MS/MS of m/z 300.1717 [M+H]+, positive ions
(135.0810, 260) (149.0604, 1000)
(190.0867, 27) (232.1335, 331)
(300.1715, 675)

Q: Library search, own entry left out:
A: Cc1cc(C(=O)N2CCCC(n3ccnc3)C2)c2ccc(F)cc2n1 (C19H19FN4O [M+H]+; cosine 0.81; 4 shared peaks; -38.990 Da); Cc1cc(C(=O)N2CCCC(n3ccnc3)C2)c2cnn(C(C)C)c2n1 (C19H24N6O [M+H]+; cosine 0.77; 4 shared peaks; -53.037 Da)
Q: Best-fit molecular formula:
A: C17H21N3O2
Q: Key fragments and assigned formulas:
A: 232.1335 C14H18NO2+, 149.0604 C9H9O2+
Q: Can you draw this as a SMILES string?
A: CCOc1cccc(C(=O)N2CCC(n3ccnc3)CC2)c1
Q: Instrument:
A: Bruker timsTOF Pro 2
Q: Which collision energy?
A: 20 eV
